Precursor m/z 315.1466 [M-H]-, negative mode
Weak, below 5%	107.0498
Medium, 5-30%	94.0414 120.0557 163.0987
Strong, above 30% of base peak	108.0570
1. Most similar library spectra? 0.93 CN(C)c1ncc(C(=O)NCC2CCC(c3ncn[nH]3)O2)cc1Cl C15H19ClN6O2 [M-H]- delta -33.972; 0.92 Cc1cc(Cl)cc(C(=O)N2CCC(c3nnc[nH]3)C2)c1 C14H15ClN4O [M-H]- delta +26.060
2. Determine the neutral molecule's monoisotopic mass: 316.1535
3. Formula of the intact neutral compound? C16H20N4O3
4. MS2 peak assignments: 163.0987 C8H11N4-; 120.0557 C6H6N3-; 108.0570 C5H6N3-; 107.0498 C7H7O-; 94.0414 C4H4N3-
5. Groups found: carboxylic acid, tertiary amine, piperazine, furan
6. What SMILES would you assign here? Cc1cc(C(C)N2CCN(c3cnccn3)CC2)oc1C(=O)O
7. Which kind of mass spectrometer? Bruker timsTOF Pro 2
8. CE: 40 eV
9. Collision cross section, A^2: 188.2
